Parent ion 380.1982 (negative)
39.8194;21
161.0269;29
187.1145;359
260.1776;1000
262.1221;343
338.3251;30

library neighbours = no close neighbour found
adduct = [M-H]-
candidate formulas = C22H27N3O3 (+0.6 ppm), C20H29F2N3S (+1.2 ppm), C10H27F4N9S (+2.2 ppm), C15H24FN9O2 (+4.7 ppm), C14H28FN5O6 (+8.2 ppm); 50 CHNOPSFCl formulas within 10 ppm
formula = C22H27N3O3
smiles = CNC(=O)CC1(CNC(=O)c2ccccc2Oc2cccnc2)CCCCC1
instrument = Bruker timsTOF Pro 2
collision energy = 40 eV
ccs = 209.6
